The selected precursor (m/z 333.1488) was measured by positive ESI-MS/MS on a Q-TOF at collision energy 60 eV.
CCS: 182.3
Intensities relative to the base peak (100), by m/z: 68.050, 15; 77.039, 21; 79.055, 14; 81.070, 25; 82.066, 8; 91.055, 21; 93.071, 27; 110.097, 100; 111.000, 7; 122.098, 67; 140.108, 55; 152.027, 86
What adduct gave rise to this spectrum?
[M+H]+
Molecular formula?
C17H21ClN4O
Identify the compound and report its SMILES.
C1(O)(C2CC2)CCN(Cc2nnc(-c3ccc(Cl)cc3)n2C)C1
